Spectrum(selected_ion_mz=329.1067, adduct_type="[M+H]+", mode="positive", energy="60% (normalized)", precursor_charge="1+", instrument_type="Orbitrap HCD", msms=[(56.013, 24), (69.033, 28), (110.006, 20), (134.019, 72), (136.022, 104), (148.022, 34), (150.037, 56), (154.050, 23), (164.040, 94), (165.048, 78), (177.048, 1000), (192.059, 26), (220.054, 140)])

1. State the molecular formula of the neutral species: C16H16N4O2S
2. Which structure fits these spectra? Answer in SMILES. Cn1nc(-c2cccs2)cc1CNC(=O)c1cc(C2CC2)on1
